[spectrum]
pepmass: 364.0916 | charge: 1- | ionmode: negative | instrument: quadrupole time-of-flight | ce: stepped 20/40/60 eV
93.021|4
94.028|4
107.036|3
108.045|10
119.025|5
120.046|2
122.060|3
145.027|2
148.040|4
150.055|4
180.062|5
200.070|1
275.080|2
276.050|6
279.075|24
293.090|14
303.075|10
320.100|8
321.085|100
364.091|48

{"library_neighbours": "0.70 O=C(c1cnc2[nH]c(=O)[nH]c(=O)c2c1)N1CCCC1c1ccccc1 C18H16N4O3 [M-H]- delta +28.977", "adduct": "[M-H]-", "formula": "C17H14F3N3O3", "fragments": "321.085 C16H12F3N2O2-; 320.100 C16H13F3N3O-; 303.075 C16H10F3N2O-; 293.090 C15H12F3N2O-; 279.075 C14H10F3N2O-; 180.062 C10H8F2N-; 119.025 C6H3N2O-; 108.045 C6H6NO-", "groups": "amide; lactam; benzene ring; pyridine; piperazine; trifluoromethyl", "smiles": "O=C1NCCN(C(=O)c2ncccc2O)C1c1ccc(C(F)(F)F)cc1"}
